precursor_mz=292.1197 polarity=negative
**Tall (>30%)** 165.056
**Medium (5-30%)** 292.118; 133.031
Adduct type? [M-H]-
Molecular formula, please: C15H19NO5
Major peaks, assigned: 133.031 C8H5O2-
Can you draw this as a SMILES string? COCc1ccccc1C(=O)N1CCOC(CC(=O)O)C1
Instrument: Bruker timsTOF Pro 2
Collision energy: 20 eV
CCS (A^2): 178.2
